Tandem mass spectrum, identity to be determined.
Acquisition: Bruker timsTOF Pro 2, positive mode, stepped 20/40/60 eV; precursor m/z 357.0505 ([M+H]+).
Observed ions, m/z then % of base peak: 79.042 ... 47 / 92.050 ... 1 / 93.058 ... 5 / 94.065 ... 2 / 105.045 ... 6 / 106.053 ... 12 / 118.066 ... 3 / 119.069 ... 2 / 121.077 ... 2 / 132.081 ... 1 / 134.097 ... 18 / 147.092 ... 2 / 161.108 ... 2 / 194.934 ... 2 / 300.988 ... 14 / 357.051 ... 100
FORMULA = C15H17ClN2O2S2
NAME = 3-{1-[(5-chloro-4-methylthiophen-2-yl)sulfonyl]-3,3-dimethylazetidin-2-yl}pyridine
SMILES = Cc1cc(S(=O)(=O)N2CC(C)(C)C2c2cccnc2)sc1Cl
